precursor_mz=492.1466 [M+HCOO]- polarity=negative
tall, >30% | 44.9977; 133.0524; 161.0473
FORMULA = C23H27Cl2N3O2
RDBE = 11
CLASS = Piperazines
SMILES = O=C1CCc2ccc(OCCCCN3CCN(c4cccc(Cl)c4Cl)CC3)cc2N1
NAME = Aripiprazole
INSTRUMENT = Orbitrap ID-X
COLLISION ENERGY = NCE 60%
